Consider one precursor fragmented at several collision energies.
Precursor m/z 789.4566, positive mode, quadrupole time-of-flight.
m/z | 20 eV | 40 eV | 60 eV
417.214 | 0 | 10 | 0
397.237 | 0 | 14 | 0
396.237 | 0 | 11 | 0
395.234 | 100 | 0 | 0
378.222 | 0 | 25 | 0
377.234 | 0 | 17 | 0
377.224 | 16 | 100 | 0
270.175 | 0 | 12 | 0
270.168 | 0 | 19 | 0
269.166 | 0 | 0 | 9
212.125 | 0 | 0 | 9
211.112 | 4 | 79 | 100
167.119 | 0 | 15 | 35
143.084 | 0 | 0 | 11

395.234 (C24H31N2O3+) is most intense at low collision energy but is overtaken by 211.112 (C15H15O+) at high collision energy.
Question: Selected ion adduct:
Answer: [2M+H]+
Question: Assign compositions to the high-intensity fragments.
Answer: 395.234 C24H31N2O3+, 377.224 C24H29N2O2+, 211.112 C15H15O+, 167.119 C9H15N2O+
Question: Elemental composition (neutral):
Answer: C24H30N2O3
Question: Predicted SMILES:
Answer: c1cccc(CC(NC(=O)N2CCC(O)(C3CC3)CC2)c2ccc(OC)cc2)c1
